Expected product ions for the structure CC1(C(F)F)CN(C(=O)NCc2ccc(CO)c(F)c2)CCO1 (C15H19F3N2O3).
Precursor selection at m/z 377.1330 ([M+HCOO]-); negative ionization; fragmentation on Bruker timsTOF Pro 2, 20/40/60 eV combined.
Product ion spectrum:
331.1275	100,
180.0465	16,
110.0613	12,
150.0736	10,
311.1217	10,
93.0156	3,
83.0500	3,
200.0534	2,
150.0363	2
Ion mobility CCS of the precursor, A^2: 183.8
